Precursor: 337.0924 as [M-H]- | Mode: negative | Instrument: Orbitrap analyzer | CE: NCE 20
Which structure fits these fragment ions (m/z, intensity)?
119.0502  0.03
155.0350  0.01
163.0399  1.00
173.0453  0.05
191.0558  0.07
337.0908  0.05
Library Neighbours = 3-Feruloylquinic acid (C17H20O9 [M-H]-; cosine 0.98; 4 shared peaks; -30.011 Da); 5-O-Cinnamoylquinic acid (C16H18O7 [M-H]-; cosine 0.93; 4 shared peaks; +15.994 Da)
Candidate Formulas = C10H16F6N4S (-0.9 ppm), C16H18O8 (-1.5 ppm), C9H21ClF2N4O3S (+1.7 ppm), C12H15ClN8O2 (-2.9 ppm); 41 CHNOPSFCl formulas within 5 ppm
Formula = C16H18O8
Fragments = 191.0558 C7H11O6-, 173.0453 C7H9O5-, 163.0399 C9H7O3-
Neutral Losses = C9H6O2 (a coumaroyl unit) to 191.0558
Groups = carboxylic acid, ester, phenol, alcohol, benzene ring
Smiles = O=C(C=Cc1ccc(O)cc1)OC1CC(O)(C(=O)O)CC(O)C1O
Name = 3-p-coumaroylquinic acid
Reported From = Prunus avium, Hypericum perforatum, Prunus domestica, Prunus cerasus and others
